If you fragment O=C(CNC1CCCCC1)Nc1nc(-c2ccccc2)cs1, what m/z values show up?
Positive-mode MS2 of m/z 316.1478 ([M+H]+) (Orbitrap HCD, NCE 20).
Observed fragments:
316.147|100 C17H22N3OS+
177.048|62 C9H9N2S+
112.112|35 C7H14N+
234.069|13 C11H12N3OS+
217.043|8 C11H9N2OS+
